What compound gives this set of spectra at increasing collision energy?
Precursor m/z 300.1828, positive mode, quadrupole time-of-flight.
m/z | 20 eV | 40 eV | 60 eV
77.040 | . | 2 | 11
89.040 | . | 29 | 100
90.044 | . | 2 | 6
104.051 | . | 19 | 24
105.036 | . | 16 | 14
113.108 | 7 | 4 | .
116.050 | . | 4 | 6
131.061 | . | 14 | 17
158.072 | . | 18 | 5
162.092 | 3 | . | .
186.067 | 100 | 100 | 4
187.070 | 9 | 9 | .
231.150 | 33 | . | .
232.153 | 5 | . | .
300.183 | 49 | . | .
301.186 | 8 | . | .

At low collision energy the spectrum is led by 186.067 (C10H8N3O+); at high energy, 89.040 (C7H5+) takes over.
ADDUCT: [M+H]+
FRAGMENTS: 231.150 C14H19N2O+, 186.067 C10H8N3O+, 158.072 C9H8N3+, 105.036 C7H5O+, 104.051 C7H6N+, 89.040 C7H5+, 77.040 C6H5+
FORMULA: C16H21N5O
SMILES: CC1CN(C)CCN1C(=O)c1ccc(Cn2cncn2)cc1
